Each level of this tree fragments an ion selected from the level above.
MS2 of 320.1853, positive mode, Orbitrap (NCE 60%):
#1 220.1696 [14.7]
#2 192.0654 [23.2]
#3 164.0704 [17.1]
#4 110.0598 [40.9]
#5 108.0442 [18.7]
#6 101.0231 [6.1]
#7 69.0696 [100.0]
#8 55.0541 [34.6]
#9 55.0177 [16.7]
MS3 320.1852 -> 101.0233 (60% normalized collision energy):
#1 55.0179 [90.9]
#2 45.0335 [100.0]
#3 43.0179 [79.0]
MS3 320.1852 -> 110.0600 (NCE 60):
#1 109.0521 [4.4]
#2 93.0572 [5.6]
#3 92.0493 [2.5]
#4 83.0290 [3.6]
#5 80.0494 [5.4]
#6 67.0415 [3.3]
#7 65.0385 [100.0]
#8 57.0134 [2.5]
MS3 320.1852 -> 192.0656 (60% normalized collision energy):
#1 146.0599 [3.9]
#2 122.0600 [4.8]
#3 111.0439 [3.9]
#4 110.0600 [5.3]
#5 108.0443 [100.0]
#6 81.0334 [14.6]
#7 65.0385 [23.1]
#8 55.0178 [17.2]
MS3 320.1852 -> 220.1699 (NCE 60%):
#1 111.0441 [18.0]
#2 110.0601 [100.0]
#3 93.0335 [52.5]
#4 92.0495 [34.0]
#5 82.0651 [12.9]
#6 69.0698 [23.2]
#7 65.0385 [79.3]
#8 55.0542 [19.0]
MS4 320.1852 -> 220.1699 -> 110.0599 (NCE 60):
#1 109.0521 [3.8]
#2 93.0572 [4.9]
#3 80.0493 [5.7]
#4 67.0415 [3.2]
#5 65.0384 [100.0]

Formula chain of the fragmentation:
C18H26NO4+ -(C14H21NO)-> C4H5O3+
C18H26NO4+ -(C12H18O3)-> C6H8NO+
C18H26NO4+ -(C8H16O)-> C10H10NO3+
C18H26NO4+ -(C4H4O3)-> C14H22NO+ -(C8H14)-> C6H8NO+
- By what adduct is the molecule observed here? [M+H]+
- Neutral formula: C18H25NO4
- Structure, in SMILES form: c1cc(NC(=O)CCC(=O)O)ccc1OCCC1CCCCC1
